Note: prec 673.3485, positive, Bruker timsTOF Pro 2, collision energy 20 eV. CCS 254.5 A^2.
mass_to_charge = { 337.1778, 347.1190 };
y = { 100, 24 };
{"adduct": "[2M+H]+", "formula": "C18H20N6O", "fragments": "337.1778 C18H21N6O+"}
